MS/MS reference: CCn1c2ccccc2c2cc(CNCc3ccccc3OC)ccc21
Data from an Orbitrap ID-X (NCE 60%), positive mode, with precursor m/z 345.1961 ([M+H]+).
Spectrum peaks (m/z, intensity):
strong (>30%): 208.112 [C15H14N+]
medium (5-30%): 180.081 [C13H10N+] 193.089 [C14H11N+]
weak (<5%): 179.073 [C13H9N+]
